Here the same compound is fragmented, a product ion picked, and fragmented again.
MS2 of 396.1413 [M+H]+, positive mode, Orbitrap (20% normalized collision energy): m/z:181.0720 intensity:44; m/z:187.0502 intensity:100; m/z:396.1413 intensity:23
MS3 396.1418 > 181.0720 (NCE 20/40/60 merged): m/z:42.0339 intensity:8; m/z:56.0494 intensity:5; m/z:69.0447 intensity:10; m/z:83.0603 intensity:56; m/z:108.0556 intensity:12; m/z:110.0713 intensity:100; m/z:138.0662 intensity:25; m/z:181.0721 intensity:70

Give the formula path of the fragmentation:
C18H18N7O4+ -(C11H9N3O2)-> C7H9N4O2+
{"formula": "C18H17N7O4", "smiles": "Cn1ccnc1C1(CNC(=O)c2ccc(-n3cc[nH]c3=O)cc2)NC(=O)NC1=O"}
